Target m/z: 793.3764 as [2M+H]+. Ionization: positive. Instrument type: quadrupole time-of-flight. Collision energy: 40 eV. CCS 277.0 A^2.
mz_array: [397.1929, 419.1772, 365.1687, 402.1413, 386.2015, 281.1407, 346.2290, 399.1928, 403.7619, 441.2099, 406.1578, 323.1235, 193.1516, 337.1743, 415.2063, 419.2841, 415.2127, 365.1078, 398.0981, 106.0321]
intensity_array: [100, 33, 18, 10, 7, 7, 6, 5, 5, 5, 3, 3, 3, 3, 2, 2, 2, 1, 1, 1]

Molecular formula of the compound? C23H25FN2O3. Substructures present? amide, lactam, methoxy, benzene ring, aryl fluoride. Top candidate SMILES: COC(C)(C(=O)Nc1ccc2c(c1)CCC(=O)N2CC1CC1)c1ccccc1F. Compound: N-[1-(cyclopropylmethyl)-2-oxo-1,2,3,4-tetrahydroquinolin-6-yl]-2-(2-fluorophenyl)-2-methoxypropanamide.
